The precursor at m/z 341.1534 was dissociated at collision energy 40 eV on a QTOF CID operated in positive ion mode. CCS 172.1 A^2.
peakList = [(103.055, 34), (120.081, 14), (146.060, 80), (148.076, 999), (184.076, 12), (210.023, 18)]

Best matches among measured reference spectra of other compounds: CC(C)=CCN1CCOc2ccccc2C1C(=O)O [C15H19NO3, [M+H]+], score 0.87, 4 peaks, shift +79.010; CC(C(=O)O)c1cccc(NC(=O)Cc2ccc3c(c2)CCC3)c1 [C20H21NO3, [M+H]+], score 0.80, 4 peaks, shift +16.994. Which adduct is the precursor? [M+H]+. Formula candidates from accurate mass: C16H24N2O4S (+1.3 ppm), C8H20F4N6O4 (-6.2 ppm), C16H24F4OS (-6.7 ppm); 58 CHNOPSFCl formulas within 10 ppm. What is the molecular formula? C16H24N2O4S. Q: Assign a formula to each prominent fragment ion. 148.076 C9H10NO+, 146.060 C9H8NO+, 103.055 C8H7+. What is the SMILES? N(c1cccc(CCC(=O)O)c1)S(=O)(=O)N(C)C1CCCCC1.
